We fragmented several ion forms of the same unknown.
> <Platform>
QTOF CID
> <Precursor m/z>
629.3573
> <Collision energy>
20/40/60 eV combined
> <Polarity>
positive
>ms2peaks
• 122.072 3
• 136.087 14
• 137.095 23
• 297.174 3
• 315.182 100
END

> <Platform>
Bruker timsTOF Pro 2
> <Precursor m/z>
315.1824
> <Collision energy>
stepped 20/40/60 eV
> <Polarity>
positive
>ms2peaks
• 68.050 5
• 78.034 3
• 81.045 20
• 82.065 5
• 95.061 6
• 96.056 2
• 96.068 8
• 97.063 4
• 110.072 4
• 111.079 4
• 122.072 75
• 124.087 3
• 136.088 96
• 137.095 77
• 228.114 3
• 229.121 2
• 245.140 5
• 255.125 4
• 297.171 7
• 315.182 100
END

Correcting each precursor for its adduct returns 314.1750 from 629.3573 as [2M+H]+, 314.1751 from 315.1824 as [M+H]+.
{"formula": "C17H22N4O2", "fragments": "from the [2M+H]+ precursor, 315.182 C17H23N4O2+, 136.087 C7H10N3+, 122.072 C6H8N3+", "smiles": "CC(C)C(=O)Nc1ccc(OCc2nnc(C3CC3)n2C)cc1"}
